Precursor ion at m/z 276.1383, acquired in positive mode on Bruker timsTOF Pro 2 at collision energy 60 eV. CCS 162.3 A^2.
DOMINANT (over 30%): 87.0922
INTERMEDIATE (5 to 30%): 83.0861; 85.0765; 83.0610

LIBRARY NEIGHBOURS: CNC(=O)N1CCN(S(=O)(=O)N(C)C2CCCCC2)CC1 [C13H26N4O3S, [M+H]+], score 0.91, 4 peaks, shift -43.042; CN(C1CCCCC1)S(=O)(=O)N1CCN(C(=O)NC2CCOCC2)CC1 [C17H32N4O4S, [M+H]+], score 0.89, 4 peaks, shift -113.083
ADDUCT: [M+H]+
NEUTRAL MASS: 275.1304
FORMULA: C11H21N3O3S
PRECURSOR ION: C11H22N3O3S+
SMILES: NS(=O)(=O)N1CCN(C(=O)CC2CCCC2)CC1
NAME: 4-(2-cyclopentylacetyl)piperazine-1-sulfonamide
